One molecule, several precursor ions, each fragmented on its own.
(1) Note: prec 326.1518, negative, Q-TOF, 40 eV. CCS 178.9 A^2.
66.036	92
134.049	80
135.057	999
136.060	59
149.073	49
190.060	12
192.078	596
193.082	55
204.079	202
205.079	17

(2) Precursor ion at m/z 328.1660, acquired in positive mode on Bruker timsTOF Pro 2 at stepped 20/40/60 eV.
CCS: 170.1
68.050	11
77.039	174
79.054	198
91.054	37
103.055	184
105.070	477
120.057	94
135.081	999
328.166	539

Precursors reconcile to 327.1591 from 326.1518 as [M-H]-; 327.1587 from 328.1660 as [M+H]+.
1. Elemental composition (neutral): C18H21N3O3
2. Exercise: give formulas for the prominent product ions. from the [M-H]- precursor, 204.079 C10H10N3O2-; 192.078 C9H10N3O2-; 135.057 C7H7N2O-; 134.049 C7H6N2O-; 66.036 C4H4N-
3. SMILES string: COc1ccccc1CCN(C)C(=O)c1cc(=O)[nH]c(C2CC2)n1
